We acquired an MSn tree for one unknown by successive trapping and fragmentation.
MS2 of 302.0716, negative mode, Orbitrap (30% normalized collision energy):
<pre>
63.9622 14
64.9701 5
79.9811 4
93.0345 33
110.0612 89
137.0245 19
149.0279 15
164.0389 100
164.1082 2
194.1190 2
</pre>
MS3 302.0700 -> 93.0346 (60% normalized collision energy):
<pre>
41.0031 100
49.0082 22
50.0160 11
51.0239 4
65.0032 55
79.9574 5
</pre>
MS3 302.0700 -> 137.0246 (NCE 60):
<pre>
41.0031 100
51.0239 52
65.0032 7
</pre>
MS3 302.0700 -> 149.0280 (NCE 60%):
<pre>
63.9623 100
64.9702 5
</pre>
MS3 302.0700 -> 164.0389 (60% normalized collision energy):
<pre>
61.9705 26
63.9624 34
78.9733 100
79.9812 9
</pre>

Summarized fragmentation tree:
C12H16NO6S- -(C6H11NO5S)-> C6H5O-
C12H16NO6S- -(C5H11NO3S)-> C7H5O3-
C12H16NO6S- -(C7H7NO3)-> C5H9O3S-
C12H16NO6S- -(C7H6O3)-> C5H10NO3S-
1. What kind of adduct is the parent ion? [M-H]-
2. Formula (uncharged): C12H17NO6S
3. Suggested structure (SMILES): Cc1oc(CNS(=O)(=O)CC2CCCO2)cc1C(=O)O
